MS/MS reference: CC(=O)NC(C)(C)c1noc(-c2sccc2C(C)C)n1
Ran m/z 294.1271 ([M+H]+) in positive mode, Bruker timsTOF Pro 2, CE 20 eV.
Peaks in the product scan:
m_z = 100.076 int = 0.06 assignment = C5H10NO+, m_z = 153.038 int = 0.33, m_z = 235.090 int = 1.00 assignment = C12H15N2OS+, m_z = 252.117 int = 0.23 assignment = C12H18N3OS+, m_z = 294.127 int = 0.22 assignment = C14H20N3O2S+
